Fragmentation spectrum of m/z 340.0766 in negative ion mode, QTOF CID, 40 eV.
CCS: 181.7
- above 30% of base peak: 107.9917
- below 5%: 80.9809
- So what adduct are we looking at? [M-H]-
- Any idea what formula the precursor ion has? C17H14N3O3S-
- From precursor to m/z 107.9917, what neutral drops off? C12H12N2O3
- Deduce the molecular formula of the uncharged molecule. C17H15N3O3S
- Double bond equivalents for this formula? 12
- Molecular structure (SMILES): N#Cc1ccc(C(=O)Nc2cccc(C(=O)N3CCOCC3)c2)s1
